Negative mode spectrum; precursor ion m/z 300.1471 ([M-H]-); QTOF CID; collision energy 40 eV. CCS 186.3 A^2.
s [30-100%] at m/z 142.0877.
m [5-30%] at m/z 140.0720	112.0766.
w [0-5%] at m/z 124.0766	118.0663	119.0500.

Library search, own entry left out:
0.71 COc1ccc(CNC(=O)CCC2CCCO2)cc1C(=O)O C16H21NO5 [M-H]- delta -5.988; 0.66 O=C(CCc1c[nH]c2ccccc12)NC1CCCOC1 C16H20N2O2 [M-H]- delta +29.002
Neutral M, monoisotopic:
301.1539
Candidate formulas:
C15H19N5O2 (+1.7 ppm), C13H24N3O3P (-3.8 ppm), C9H21F2N5O4 (-5.9 ppm), C12H25F2NO3S (+6.8 ppm); 23 CHNOPSFCl formulas within 10 ppm
Elemental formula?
C15H19N5O2
Give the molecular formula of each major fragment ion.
142.0877 C7H12NO2-; 140.0720 C7H10NO2-; 112.0766 C6H10NO-
What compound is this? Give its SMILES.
O=C(CC1CCCOC1)NCc1ccc(-c2nnn[nH]2)cc1
